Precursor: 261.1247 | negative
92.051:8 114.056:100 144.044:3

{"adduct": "[M-H]-", "candidate_formulas": "C14H18N2O3 (+0.9 ppm), C9H19ClN6O (+4.2 ppm), C8H19N6O2P (+4.8 ppm), C13H23ClO3 (-6.1 ppm); 13 CHNOPSFCl formulas within 10 ppm", "formula": "C14H18N2O3", "groups": "carboxylic acid; amide; pyridine; pyrrolidine", "smiles": "O=C(O)C1CCCN1C(=O)CCCc1ccccn1", "name": "1-[4-(pyridin-2-yl)butanoyl]pyrrolidine-2-carboxylic acid", "instrument": "Bruker timsTOF Pro 2", "collision_energy": "60 eV", "ccs": "161.2"}
